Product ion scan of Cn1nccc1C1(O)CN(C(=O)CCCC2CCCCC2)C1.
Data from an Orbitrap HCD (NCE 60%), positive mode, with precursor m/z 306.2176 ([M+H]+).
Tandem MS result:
- 67.054 : 77 <C5H7+>
- 79.054 : 39 <C6H7+>
- 83.060 : 42 <C4H7N2+>
- 93.070 : 54 <C7H9+>
- 107.060 : 71 <C6H7N2+>
- 109.076 : 43 <C6H9N2+>
- 125.071 : 100 <C6H9N2O+>
- 136.087 : 28 <C7H10N3+>
